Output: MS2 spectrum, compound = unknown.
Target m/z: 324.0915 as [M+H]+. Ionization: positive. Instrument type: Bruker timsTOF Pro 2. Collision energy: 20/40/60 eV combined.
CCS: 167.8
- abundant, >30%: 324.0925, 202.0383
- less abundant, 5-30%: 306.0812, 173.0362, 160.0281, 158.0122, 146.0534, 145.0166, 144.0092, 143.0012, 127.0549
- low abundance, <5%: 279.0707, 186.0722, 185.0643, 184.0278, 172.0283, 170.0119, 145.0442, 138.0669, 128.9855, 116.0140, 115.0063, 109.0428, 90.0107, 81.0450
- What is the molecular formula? C15H15ClFN3O2
- Elucidated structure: c1ccc(F)cc1C1CC(O)CN1c1nc(OC)ncc1Cl
